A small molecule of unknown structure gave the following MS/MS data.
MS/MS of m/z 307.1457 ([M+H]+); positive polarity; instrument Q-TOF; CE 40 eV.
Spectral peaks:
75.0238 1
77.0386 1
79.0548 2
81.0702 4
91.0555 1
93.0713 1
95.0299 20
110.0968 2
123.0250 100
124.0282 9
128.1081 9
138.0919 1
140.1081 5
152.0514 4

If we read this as [M+H]+, the neutral should be 307.1457 - 1.0073 = 306.1384 Da.
Formula: C16H19FN2O3, +1.5 ppm, RDBE 8 (one of 32 candidates at 10 ppm).
Main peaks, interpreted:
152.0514 C8H7FNO+, loss of C8H13NO2
140.1081 C8H14NO+, loss of C8H6FNO2
128.1081 C7H14NO+, loss of C9H6FNO2
123.0250 C7H4FO+, loss of C9H16N2O2
95.0299 C6H4F+, loss of C10H16N2O3
81.0702 C6H9+, loss of C10H11FN2O3
Q: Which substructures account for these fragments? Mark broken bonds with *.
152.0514 *CNC(=O)c1cccc(F)c1
128.1081 *N1CC2(CCOCC2)C1
123.0250 *C(=O)c1cccc(F)c1
95.0299 *c1cccc(F)c1
Pretty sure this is c1ccc(C(=O)NCC(=O)N2CC3(CCOCC3)C2)cc1F - formula checks out as C16H19FN2O3.
